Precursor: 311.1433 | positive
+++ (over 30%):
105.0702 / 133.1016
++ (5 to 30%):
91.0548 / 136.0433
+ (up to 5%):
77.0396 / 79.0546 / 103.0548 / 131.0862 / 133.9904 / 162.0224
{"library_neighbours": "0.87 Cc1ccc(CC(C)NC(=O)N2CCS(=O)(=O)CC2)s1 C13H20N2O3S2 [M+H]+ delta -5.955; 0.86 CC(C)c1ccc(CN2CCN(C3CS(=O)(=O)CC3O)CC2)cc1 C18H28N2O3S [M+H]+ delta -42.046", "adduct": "[M+H]+", "neutral_mass": "310.1351", "formula": "C15H22N2O3S", "fragments": "136.0433 C4H10NO2S+; 133.1016 C10H13+; 105.0702 C8H9+; 91.0548 C7H7+", "rdbe": "6", "smiles": "CCc1ccc(C(C)NC(=O)N2CCS(=O)(=O)CC2)cc1", "instrument": "Bruker timsTOF Pro 2", "collision_energy": "40 eV", "ccs": "176.4"}
